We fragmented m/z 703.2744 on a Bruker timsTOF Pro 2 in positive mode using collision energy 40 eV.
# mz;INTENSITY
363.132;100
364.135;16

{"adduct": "[2M+Na]+", "formula": "C19H20N2O4", "precursor_ion": "C38H40N4NaO8+", "fragments": "363.132 C19H20N2NaO4+"}
